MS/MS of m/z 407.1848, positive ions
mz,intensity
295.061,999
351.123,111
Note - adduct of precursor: [M+H]+
What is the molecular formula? C25H26O5
Give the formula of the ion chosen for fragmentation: C25H27O5+
Anyone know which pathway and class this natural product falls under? Shikimates and Phenylpropanoids / Isoflavonoids / Isoflavones
What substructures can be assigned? phenol, benzene ring, prenyl
What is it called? 6,8-diprenylgenistein
What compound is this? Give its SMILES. CC(C)=CCc1c(O)c(CC=C(C)C)c2occ(-c3ccc(O)cc3)c(=O)c2c1O
Known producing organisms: Millettia pachycarpa, Glycyrrhiza uralensis, among others
MS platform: Orbitrap ID-X
Collision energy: NCE 30
